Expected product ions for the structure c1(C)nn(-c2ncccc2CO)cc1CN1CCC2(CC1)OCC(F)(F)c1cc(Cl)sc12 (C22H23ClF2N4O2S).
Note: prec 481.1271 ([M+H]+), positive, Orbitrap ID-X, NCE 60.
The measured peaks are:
[80.049 24](C5H6N+)  [96.044 13](C5H6NO+)  [107.060 25](C6H7N2+)  [108.044 14](C6H6NO+)  [123.055 8]  [133.076 28](C8H9N2+)  [148.087 40](C8H10N3+)  [157.076 9](C10H9N2+)  [161.071 23]  [174.103 19](C10H12N3+)  [185.071 13](C11H9N2O+)  [202.098 100](C11H12N3O+)
